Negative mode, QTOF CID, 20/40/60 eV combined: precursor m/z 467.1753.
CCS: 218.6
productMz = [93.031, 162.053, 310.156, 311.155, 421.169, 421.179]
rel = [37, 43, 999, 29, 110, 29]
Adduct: [M+HCOO]-
Formula: C23H26N4O2S
Smiles: c1sc(C)nc1COc1cccc(C(=O)NC2CCN(Cc3cccnc3)CC2)c1
